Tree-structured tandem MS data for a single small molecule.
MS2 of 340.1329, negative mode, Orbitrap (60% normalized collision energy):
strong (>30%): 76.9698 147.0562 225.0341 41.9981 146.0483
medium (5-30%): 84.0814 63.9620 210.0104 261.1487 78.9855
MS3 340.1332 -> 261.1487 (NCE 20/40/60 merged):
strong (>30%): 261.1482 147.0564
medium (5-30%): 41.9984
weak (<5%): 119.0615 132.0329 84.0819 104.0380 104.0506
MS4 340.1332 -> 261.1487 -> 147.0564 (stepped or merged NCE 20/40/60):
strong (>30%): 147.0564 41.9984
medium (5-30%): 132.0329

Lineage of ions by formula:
C15H22N3O4S- -(CH3O2S)-> C14H19N3O2- -(C6H12NO)-> C8H7N2O-
1. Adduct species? [M-H]-
2. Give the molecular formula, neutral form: C15H23N3O4S
3. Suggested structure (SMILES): CC1CN(C(=O)NCc2cccc(NS(C)(=O)=O)c2)CCCO1
